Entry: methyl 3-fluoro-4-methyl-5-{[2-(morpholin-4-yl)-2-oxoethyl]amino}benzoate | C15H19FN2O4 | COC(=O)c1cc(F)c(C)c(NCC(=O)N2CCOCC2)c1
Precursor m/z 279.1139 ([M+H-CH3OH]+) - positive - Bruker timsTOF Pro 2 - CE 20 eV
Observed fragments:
164.051 100
251.120 65
166.067 48
100.076 18
279.113 10
